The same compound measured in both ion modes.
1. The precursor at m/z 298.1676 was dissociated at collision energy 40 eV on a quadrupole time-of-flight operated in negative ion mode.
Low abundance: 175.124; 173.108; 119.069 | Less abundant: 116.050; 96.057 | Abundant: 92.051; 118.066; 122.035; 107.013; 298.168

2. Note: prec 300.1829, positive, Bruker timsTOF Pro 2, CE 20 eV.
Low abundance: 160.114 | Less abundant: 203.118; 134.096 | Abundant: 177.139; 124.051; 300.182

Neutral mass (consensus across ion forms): 299.1749 from 298.1676 as [M-H]-, 299.1756 from 300.1829 as [M+H]+
Question: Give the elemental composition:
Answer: C16H21N5O
Question: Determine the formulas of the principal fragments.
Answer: from the [M-H]- precursor, 122.035 C5H4N3O-, 118.066 C8H8N-, 116.050 C8H6N-, 107.013 C4HN3O-, 92.051 C6H6N-
Question: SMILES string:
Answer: Cn1nccc1NC(=O)N1CCC(Cc2cccnc2)CC1
